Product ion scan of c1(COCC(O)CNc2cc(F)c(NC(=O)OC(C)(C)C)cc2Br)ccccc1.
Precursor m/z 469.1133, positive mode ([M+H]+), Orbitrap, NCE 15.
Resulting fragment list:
91.0540 12 C7H7+
321.9943 4
334.0851 3
334.1320 100 C17H19FN2O4+
369.0612 3 C16H19BrFN2O2+
378.0589 4 C14H20BrFN2O4+
390.1945 14 C21H27FN2O4+
413.0505 37 C17H19BrFN2O4+
469.1123 18 C21H27BrFN2O4+
